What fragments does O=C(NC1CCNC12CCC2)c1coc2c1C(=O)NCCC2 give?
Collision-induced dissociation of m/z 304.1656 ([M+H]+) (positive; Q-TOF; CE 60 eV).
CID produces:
77.0398, 17.4;
82.0662, 17.0;
104.0505, 13.2;
110.0973, 15.6;
132.0452, 11.1;
150.0195, 26.8;
160.0399, 100.0;
178.0509, 76.8
